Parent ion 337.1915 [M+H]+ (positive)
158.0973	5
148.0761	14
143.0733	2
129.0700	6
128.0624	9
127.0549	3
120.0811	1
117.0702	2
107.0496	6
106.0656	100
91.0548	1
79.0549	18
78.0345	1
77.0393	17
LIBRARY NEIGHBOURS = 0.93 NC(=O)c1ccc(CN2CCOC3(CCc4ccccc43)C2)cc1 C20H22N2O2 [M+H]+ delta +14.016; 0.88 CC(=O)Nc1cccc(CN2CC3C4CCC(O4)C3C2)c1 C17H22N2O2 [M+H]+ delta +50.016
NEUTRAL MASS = 336.1838
FORMULA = C21H24N2O2
SMILES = CC(=O)Nc1cccc(CN2CCOC3(CCc4ccccc43)C2)c1
NAME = N-[3-({2,3-dihydrospiro[indene-1,2'-morpholin]-4'-yl}methyl)phenyl]acetamide
INSTRUMENT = Bruker timsTOF Pro 2
COLLISION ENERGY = 60 eV
CCS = 182.4
